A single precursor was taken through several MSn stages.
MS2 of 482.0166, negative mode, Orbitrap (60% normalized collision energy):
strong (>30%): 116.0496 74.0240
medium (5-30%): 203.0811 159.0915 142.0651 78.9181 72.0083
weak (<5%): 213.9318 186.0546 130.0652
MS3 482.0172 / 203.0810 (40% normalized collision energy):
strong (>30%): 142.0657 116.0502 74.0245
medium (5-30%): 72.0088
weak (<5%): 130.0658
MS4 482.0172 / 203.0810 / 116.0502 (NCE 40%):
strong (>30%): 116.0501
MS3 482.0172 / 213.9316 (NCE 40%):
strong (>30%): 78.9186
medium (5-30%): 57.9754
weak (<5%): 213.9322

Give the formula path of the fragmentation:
C22H17BrN3O3S-, minus C11H6BrNOS gives C11H11N2O2-, minus C3H5NO2 gives C8H6N-
1. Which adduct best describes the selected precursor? [M-H]-
2. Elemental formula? C22H18BrN3O3S
3. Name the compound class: Organic acids and derivatives > Carboxylic acids and derivatives
4. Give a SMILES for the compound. O=C(Cc1csc(-c2cccc(Br)c2)n1)NC(Cc1c[nH]c2ccccc12)C(=O)O
